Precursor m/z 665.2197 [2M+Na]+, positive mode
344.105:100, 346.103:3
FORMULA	C15H19N3O3S
INSTRUMENT	Bruker timsTOF Pro 2
COLLISION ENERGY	40 eV
CCS	236.1
